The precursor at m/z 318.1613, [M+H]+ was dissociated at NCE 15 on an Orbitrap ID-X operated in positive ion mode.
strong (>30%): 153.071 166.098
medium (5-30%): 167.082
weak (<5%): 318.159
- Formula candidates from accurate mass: C8H22F2N7O2P (-0.1 ppm), C17H20FN3O2 (+0.2 ppm), C18H24NO2P (-1.4 ppm), C12H23F4N3S (-2.7 ppm); 15 CHNOPSFCl formulas within 5 ppm
- MolecularFormula: C17H20FN3O2
- Best-matching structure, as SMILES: COc1ccc(C(C)NC(=O)c2cn3c(n2)CCCC3)cc1F
